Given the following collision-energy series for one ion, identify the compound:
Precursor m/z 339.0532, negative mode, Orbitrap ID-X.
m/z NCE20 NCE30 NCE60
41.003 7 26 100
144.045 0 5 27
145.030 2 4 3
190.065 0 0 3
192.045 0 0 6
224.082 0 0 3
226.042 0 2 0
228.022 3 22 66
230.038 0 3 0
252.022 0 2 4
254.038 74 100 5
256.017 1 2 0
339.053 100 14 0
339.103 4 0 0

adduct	[M-H]-
formula	C18H13ClN2O3
smiles	Cc1cc(C(=O)Nc2ccc(Cl)cc2C(=O)c2ccccc2)on1
